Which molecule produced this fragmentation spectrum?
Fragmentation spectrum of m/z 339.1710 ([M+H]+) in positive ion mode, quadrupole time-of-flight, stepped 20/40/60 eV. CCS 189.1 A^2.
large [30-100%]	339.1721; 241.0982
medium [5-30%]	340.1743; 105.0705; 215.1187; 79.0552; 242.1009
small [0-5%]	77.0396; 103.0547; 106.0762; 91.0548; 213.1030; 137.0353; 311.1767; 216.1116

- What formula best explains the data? C20H22N2O3
- SMILES: Cc1cccc(Oc2ccc(NC(=O)C3CC4CCC3O4)cn2)c1C
